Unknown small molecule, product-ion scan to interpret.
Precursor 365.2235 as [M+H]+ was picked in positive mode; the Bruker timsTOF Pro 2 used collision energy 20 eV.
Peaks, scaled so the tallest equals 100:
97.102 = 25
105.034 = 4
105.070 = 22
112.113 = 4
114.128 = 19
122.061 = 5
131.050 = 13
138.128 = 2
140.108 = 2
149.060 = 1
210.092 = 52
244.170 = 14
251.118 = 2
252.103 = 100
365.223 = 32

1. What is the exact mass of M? 364.2151
2. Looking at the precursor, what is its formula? C23H29N2O2+
3. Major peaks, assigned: 252.103 C16H14NO2+; 244.170 C16H22NO+; 210.092 C14H12NO+; 131.050 C9H7O+; 122.061 C7H8NO+; 114.128 C7H16N+; 105.070 C8H9+; 97.102 C7H13+
4. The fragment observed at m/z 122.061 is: C7H8NO+
5. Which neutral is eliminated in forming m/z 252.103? C7H15N
6. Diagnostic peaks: 105.034 = benzoyl
7. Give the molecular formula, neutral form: C23H28N2O2
8. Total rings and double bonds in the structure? 11
9. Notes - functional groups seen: amide, benzene ring
10. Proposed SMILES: O=C(CC(NC(=O)c1ccccc1)c1ccccc1)NC1CCCCCC1
